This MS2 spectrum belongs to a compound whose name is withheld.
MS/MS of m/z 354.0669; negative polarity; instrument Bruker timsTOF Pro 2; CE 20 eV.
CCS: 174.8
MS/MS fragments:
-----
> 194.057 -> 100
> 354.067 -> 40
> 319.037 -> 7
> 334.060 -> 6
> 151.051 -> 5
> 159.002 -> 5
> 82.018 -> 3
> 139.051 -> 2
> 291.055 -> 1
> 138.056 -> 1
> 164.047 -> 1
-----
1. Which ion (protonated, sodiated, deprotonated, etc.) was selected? [M-H]-
2. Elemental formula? C15H15ClFN3O4
3. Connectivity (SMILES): COc1cc(Cl)c(F)c(C(=O)NC2COCC2Oc2cn[nH]c2)c1
